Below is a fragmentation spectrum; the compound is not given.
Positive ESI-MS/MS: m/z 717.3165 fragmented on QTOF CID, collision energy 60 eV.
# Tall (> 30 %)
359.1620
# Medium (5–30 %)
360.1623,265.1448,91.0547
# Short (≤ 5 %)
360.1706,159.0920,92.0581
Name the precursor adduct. [2M+H]+
Suggest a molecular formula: C20H18N6O
Identify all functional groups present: amide; benzene ring; pyrazole
Putative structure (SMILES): Cn1cnnc1-c1cccc(NC(=O)c2cnn(Cc3ccccc3)c2)c1
